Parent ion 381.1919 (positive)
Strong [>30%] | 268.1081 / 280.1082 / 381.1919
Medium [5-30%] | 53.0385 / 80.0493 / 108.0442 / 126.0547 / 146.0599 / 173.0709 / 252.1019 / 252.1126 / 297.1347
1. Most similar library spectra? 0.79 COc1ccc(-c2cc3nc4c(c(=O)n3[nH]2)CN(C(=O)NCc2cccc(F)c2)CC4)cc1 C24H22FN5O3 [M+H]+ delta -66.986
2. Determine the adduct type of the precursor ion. [M+H]+
3. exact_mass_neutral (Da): 380.1848
4. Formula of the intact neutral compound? C21H24N4O3
5. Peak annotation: 297.1347 C16H17N4O2+, 280.1082 C16H14N3O2+, 268.1081 C15H14N3O2+, 252.1126 C15H14N3O+, 80.0493 C5H6N+, 53.0385 C4H5+
6. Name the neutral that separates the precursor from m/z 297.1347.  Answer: C5H8O
7. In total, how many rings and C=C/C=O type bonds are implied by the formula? 12
8. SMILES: c1(-c2ccc(OC)cc2)cc2nc3c(c(=O)n2[nH]1)CN(C(=O)CC(C)C)CC3
9. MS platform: Orbitrap ID-X, MSn scans merged into one pseudo-MS2
10. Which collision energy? stepped or merged NCE 20/40/45/60
